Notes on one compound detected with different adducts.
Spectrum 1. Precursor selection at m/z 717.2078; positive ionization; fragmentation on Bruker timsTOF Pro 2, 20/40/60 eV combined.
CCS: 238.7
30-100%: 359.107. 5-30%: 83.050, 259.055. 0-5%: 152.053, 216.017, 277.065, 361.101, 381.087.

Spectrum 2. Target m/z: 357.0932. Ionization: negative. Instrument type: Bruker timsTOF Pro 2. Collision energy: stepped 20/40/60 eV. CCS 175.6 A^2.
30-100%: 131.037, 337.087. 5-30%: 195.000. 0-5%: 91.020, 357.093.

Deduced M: 358.1003 from 717.2078 as [2M+H]+; 358.1005 from 357.0932 as [M-H]-.
formula: C15H19FN2O5S
fragments: from the [M-H]- precursor, 337.087 C15H17N2O5S-, 131.037 C8H5NO-
smiles: CC(=O)Nc1cc(S(=O)(=O)N2CCOCC23CCOC3)ccc1F
name: N-(5-{2,9-dioxa-6-azaspiro[4.5]decane-6-sulfonyl}-2-fluorophenyl)acetamide
